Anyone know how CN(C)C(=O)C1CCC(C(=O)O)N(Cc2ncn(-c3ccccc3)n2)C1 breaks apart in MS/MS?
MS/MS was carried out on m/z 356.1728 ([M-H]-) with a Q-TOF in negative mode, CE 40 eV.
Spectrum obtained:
abundant (above 30% of base peak): 117.0457 144.0566
less abundant (5-30%): 130.0532 131.0609 158.0719 267.1253 356.1742
low abundance (below 5%): 164.0827
